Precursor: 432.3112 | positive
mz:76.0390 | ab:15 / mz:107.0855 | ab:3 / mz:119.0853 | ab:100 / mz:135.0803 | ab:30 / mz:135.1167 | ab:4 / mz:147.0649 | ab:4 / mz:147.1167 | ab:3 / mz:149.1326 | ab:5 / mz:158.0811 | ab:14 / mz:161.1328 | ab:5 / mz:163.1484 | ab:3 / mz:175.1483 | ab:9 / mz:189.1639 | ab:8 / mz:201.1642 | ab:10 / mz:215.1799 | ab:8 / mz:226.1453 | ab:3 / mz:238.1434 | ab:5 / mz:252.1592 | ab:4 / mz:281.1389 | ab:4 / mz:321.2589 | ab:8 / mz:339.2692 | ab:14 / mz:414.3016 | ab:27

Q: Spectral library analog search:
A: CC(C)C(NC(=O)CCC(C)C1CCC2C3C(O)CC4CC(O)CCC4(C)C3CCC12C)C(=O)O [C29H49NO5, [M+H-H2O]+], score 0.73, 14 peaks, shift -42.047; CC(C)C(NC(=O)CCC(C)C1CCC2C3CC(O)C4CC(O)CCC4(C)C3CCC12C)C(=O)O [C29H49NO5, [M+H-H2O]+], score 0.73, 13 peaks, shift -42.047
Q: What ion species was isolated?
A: [M+H-H2O]+
Q: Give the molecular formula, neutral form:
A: C26H43NO5
Q: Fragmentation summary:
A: 414.3016 C26H40NO3+; 339.2692 C24H35O+; 135.0803 C9H11O+; 119.0853 C9H11+; 76.0390 C2H6NO2+
Q: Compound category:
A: Bile acids, alcohols and derivatives
Q: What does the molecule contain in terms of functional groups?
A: carboxylic acid; amide; alcohol; steroid-type tetracycle
Q: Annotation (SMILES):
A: CC(CCC(=O)NCC(=O)O)C1CCC2C3C(O)CC4CC(O)CCC4(C)C3CCC12C
Q: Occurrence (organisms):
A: Homo sapiens
Q: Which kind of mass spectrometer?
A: Orbitrap ID-X
Q: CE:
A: 20% (normalized)
